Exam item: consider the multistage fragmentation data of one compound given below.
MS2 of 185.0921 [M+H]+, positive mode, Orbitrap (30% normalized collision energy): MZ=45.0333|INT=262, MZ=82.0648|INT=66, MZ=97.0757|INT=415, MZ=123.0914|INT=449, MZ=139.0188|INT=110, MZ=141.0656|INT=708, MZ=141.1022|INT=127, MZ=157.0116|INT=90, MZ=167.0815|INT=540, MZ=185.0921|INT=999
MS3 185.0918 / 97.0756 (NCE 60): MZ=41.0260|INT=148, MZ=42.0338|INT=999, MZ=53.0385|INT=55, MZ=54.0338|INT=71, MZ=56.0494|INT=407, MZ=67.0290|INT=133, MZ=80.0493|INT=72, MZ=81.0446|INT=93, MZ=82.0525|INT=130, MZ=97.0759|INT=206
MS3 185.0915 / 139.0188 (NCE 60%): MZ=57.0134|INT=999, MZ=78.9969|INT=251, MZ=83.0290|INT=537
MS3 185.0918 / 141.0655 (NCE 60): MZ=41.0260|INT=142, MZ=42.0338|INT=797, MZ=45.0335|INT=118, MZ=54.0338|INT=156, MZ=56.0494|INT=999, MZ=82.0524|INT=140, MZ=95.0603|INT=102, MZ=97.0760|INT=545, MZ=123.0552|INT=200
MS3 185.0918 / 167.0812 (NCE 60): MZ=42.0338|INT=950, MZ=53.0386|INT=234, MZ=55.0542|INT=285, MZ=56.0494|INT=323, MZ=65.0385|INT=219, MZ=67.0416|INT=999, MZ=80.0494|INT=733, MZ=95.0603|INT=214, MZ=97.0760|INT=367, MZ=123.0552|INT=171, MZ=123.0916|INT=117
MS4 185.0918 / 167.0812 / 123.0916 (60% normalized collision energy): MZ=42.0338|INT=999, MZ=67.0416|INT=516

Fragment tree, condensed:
C8H13N2O3+, minus C3H4O3 gives C5H9N2+
C8H13N2O3+, minus C2H4O gives C6H9N2O2+
C8H13N2O3+, minus H2O gives C8H11N2O2+, minus CO2 gives C7H11N2+
1. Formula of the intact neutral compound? C8H12N2O3
2. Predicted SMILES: C(O)Cn1nc(C)c(C(=O)O)c1C
